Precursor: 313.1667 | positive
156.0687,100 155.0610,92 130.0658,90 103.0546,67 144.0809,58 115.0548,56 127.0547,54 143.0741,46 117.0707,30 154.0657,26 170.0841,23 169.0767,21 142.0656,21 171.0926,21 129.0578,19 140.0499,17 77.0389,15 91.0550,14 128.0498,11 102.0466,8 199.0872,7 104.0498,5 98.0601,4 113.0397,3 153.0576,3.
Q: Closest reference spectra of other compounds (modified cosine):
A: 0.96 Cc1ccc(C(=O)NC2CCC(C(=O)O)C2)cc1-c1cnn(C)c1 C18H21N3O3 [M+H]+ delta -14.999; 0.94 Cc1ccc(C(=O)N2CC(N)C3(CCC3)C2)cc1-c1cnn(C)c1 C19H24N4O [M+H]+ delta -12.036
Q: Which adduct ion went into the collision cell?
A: [M+H]+
Q: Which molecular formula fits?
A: C17H20N4O2
Q: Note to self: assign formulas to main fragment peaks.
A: 156.0687 C10H8N2+; 155.0610 C10H7N2+; 144.0809 C10H10N+; 130.0658 C9H8N+; 103.0546 C8H7+
Q: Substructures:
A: amide; lactam; benzene ring; pyrazole
Q: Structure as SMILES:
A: Cc1ccc(C(=O)NC2(C)CCNC2=O)cc1-c1cnn(C)c1
Q: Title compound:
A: 4-methyl-3-(1-methyl-1H-pyrazol-4-yl)-N-(3-methyl-2-oxopyrrolidin-3-yl)benzamide
Q: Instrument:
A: Bruker timsTOF Pro 2
Q: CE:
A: 60 eV
Q: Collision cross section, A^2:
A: 182.2
